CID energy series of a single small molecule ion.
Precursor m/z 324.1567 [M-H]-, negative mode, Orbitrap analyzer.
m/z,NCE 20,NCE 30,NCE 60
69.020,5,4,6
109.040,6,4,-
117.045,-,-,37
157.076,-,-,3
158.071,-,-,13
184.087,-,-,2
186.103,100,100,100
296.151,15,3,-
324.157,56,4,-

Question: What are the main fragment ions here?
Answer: 186.103 C11H12N3-, 158.071 C9H8N3-, 117.045 C7H5N2-
Question: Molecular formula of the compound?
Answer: C16H19N7O
Question: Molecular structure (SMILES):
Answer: O=C(CCCn1cnnn1)N1CCCC1c1nc2ccccc2[nH]1
